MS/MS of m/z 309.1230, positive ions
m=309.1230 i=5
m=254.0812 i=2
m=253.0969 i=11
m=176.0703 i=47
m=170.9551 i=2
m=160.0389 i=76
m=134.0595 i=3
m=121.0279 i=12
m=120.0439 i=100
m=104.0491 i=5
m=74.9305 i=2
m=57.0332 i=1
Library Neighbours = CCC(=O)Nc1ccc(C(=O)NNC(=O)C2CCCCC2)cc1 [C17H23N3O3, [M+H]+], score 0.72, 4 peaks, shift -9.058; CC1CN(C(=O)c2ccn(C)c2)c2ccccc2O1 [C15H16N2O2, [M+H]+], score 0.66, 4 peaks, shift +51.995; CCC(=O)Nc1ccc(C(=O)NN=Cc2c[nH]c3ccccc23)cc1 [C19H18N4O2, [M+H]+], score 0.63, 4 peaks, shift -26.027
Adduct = [M+H]+
Formula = C18H16N2O3
Precursor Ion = C18H17N2O3+
Rdbe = 12
Smiles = c1(C)cccc2c(=O)oc(-c3ccc(NC(=O)CC)cc3)nc12
Instrument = Orbitrap ID-X
Collision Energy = NCE 45
